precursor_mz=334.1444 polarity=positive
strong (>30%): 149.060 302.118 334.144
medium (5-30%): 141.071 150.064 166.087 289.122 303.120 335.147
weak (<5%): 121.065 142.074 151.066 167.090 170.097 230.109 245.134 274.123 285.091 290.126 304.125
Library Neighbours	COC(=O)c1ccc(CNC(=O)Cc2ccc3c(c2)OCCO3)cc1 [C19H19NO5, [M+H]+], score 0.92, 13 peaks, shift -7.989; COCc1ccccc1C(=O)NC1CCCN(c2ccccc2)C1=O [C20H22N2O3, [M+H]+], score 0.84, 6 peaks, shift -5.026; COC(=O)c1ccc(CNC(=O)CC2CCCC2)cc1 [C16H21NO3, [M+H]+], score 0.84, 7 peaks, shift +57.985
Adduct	[M+H]+
Candidate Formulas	C8H18F3N7O4 (-0.3 ppm), C21H19NO3 (+1.9 ppm), C12H24N5O2PS (-5.1 ppm), C11H20ClF4N5 (+8.4 ppm); 54 CHNOPSFCl formulas within 10 ppm
Formula	C21H19NO3
Fragments	302.118 C20H16NO2+; 166.087 C9H12NO2+; 149.060 C9H9O2+; 141.071 C11H9+; 121.065 C8H9O+
Rdbe	13
Smiles	COC(=O)c1ccc(CNC(=O)Cc2ccc3ccccc3c2)cc1
Name	methyl 4-{[2-(naphthalen-2-yl)acetamido]methyl}benzoate
Instrument	Bruker timsTOF Pro 2
Collision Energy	20 eV
Ccs	189.4
